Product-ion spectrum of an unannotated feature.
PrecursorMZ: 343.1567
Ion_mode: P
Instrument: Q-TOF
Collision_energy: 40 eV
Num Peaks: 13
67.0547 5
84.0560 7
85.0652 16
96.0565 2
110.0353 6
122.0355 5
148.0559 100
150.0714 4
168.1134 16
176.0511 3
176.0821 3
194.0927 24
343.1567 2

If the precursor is [M+H]+, then M = 343.1567 - 1.0073 = 342.1494 Da.
Mass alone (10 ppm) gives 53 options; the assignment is C18H19FN4O2, error +0.6 ppm, RDBE 11.
Which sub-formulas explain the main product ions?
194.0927 C9H12N3O2+, loss of C9H8FN
168.1134 C8H14N3O+, loss of C10H6FNO
148.0559 C9H7FN+, loss of C9H13N3O2
110.0353 C4H4N3O+, loss of C14H16FNO
85.0652 C5H9O+, loss of C13H11FN4O
84.0560 C3H6N3+, loss of C15H14FNO2
67.0547 C5H7+, loss of C13H13FN4O2
Fragment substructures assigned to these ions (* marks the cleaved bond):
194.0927 *C(=O)Nc1cnn(CC2CCCO2)c1
168.1134 *Nc1cnn(CC2CCCO2)c1
148.0559 *Cc1c[nH]c2cc(F)ccc12
110.0353 *C(=O)Nc1cnn(*)c1
Pretty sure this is O=C(Cc1c[nH]c2cc(F)ccc12)Nc1cnn(CC2CCCO2)c1 - formula checks out as C18H19FN4O2.
